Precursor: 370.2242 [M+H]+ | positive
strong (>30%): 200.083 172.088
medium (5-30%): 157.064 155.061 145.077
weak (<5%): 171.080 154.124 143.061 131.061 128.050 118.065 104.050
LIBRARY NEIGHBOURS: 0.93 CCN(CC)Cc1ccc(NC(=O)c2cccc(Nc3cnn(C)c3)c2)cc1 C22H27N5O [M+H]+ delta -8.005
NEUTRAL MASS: 369.2165
FORMULA: C20H27N5O2
SMILES: CC1C(N2CCOCC2)CCN1C(=O)c1cccc(Nc2cnn(C)c2)c1
INSTRUMENT: Bruker timsTOF Pro 2
COLLISION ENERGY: 40 eV
CCS: 188.7
